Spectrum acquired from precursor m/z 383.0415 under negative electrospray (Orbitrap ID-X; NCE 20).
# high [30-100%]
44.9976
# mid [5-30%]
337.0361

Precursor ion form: [M+HCOO]-. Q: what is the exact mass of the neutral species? 338.0434. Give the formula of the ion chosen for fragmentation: C17H11ClF3N2O3-. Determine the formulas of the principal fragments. 337.0361 C16H9ClF3N2O-. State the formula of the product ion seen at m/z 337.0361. C16H9ClF3N2O-. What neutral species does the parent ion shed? CH2O2 (formic acid from the adduct) to 337.0361. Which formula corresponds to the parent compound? C16H10ClF3N2O. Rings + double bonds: 11. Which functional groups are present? ketone; benzene ring; pyridine; imidazole; trifluoromethyl; aryl chloride. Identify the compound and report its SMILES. O=C(c1nc(Cc2ccc(Cl)cc2)n2ccccc12)C(F)(F)F.
